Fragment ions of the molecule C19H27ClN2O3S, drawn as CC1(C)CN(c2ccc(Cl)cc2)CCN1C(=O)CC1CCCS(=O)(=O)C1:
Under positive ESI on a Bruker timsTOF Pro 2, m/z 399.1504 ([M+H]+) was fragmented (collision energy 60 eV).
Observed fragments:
Masse 81.070 Int. 212 (C6H9+)
Masse 110.061 Int. 207 (C6H8NO+)
Masse 124.076 Int. 176 (C7H10NO+)
Masse 138.092 Int. 187 (C8H12NO+)
Masse 140.027 Int. 175 (C7H7ClN+)
Masse 147.048 Int. 298 (C6H11O2S+)
Masse 174.059 Int. 999 (C7H12NO2S+)
Masse 218.085 Int. 223 (C9H16NO3S+)
